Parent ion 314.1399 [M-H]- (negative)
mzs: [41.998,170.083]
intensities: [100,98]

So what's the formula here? C18H21NO4
Any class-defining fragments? 41.998 = cyanate
Tentative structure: O=C(NCC(O)c1ccc(-c2ccco2)cc1)C1CCOCC1
Which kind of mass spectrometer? Orbitrap ID-X
Collision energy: NCE 60
